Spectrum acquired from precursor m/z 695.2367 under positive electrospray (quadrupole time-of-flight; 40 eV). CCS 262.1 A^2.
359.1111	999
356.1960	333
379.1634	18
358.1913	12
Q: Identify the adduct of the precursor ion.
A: [2M+Na]+
Q: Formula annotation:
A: C18H16N4O3
